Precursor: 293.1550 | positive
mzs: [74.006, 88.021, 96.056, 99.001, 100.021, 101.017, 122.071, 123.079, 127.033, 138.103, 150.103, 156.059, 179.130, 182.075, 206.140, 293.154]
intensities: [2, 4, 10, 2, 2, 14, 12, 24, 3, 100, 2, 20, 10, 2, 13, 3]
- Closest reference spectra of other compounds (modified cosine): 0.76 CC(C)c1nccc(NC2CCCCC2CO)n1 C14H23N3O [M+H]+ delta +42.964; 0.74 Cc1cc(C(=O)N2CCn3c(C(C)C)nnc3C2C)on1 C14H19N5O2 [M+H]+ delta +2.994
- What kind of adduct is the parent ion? [M+H]+
- Formulas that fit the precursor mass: C13H20N6S (+2.4 ppm), C17H24O2S (-6.8 ppm), C10H24N6S2 (-9.1 ppm); 20 CHNOPSFCl formulas within 10 ppm
- Formula: C13H20N6S
- MS2 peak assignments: 156.059 C6H10N3S+; 138.103 C7H12N3+; 123.079 C6H9N3+
- Any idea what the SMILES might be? CCc1nsc(N2CCn3c(C(C)C)nnc3C2C)n1
- Instrument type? Bruker timsTOF Pro 2
- Collision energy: 40 eV
- CCS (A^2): 171.5
